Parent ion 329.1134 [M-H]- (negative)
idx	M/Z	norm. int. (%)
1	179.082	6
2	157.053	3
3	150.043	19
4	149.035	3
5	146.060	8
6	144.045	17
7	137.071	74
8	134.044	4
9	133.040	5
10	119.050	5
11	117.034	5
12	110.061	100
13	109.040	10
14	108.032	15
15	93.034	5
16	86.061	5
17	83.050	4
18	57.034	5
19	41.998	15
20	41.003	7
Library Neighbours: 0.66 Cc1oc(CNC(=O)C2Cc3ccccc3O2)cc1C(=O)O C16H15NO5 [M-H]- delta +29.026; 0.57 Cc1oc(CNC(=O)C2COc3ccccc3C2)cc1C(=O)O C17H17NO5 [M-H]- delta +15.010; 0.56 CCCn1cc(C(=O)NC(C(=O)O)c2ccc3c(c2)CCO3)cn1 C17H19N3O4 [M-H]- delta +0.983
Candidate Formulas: C14H22ClF3O3 (-0.8 ppm), C15H20F2N2O2S (-2.1 ppm), C17H18N2O5 (-2.7 ppm); 29 CHNOPSFCl formulas within 5 ppm
Formula: C17H18N2O5
Smiles: c1(CCC)nc(C(=O)N2CCOc3ccccc3C2C(=O)O)co1
Instrument: Orbitrap ID-X
Collision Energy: 60% (normalized)
